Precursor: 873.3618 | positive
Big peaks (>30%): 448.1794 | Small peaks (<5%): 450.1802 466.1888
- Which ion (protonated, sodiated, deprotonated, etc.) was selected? [2M+Na]+
- Provide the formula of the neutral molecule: C22H27N5O2S
- Unsaturation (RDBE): 12
- Instrument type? Bruker timsTOF Pro 2
- CE: 40 eV
- Collision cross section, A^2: 294.3
